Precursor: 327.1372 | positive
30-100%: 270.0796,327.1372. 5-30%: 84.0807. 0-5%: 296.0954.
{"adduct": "[M+H]+", "neutral_mass": "326.1298", "formula": "C18H19ClN4", "smiles": "CN1CCN(C2=Nc3cc(Cl)ccc3Nc3ccccc32)CC1", "name": "clozapine", "instrument": "Orbitrap ID-X", "collision_energy": "20% (normalized)"}
